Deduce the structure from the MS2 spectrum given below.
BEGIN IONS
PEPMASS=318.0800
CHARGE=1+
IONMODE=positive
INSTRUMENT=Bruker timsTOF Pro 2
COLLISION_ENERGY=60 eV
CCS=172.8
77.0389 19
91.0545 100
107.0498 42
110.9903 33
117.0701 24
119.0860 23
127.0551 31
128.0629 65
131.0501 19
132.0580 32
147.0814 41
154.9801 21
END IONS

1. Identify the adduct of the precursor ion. [M+H]+
2. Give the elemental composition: C16H15NO4S
3. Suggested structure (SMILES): O=C(O)c1ccc(C(=O)NCCc2ccc3c(c2)CCO3)s1
